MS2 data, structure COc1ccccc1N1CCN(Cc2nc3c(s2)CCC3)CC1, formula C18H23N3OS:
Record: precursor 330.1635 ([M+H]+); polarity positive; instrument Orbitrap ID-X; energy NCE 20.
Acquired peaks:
138.0372|33
150.0914|2
191.1179|8
192.1257|12
193.1335|11
205.1337|15
330.1635|100
